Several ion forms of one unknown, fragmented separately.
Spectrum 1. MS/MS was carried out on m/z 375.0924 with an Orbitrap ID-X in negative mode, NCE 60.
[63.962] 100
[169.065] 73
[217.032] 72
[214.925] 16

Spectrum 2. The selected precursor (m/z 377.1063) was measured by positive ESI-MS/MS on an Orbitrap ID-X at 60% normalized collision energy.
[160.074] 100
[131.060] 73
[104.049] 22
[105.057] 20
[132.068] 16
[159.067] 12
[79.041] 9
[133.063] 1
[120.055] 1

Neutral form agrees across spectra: 376.0997 from 375.0924 as [M-H]-, 376.0990 from 377.1063 as [M+H]+.
Question: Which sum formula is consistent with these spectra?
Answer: C20H16N4O2S
Question: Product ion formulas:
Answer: from the [M-H]- precursor, 217.032 C12H9O2S-, 63.962 O2S-
Question: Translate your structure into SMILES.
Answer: O=S(=O)(Nc1cc(-c2cccnc2)[nH]n1)c1cccc(-c2ccccc2)c1
